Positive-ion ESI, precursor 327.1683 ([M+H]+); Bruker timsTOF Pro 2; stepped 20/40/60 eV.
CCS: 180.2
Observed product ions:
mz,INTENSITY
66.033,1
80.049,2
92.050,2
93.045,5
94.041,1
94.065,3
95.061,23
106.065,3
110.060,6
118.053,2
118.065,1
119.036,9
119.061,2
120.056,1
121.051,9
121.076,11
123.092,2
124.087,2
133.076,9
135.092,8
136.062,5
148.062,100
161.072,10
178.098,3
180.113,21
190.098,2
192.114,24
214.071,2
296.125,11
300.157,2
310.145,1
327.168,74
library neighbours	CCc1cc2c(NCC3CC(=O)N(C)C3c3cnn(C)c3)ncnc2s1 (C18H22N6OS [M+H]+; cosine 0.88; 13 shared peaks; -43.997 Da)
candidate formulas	C15H18N8O (+2.0 ppm), C13H23N6O2P (-3.0 ppm), C14H28ClFN2OS (+4.7 ppm), C14H22N4O5 (+6.1 ppm), C14H25F3N2OS (-9.0 ppm); 39 CHNOPSFCl formulas within 10 ppm
formula	C15H18N8O
precursor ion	C15H19N8O+
fragments	192.114 C10H14N3O+, 148.062 C6H6N5+, 95.061 C5H7N2+
rdbe	11
groups	lactam; pyrazole; pyrimidine
smiles	CN1C(=O)CC(CNc2ncnc3[nH]ncc23)C1c1cnn(C)c1
